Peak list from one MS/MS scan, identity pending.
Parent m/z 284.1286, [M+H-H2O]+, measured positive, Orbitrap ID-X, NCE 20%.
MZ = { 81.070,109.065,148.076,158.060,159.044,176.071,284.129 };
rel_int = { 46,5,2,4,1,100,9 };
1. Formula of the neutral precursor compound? C17H19NO4
2. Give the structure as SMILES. O=C(NCC(O)c1ccc(-c2ccco2)o1)C1CC=CCC1
